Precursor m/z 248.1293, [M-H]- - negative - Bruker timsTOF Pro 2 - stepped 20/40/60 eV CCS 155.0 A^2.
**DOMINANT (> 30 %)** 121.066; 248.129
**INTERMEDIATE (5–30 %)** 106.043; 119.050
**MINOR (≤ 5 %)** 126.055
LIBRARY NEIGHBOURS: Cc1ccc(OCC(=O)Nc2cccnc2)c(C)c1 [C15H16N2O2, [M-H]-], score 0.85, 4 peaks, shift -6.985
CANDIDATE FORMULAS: C14H19NO3 (+0.3 ppm), C11H20FNO4 (-4.3 ppm), C8H20N5O2P (+4.5 ppm); 8 CHNOPSFCl formulas within 10 ppm
FORMULA: C14H19NO3
PRECURSOR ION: C14H18NO3-
SMILES: CC(C(=O)NC1CCC(O)C1)c1cccc(O)c1
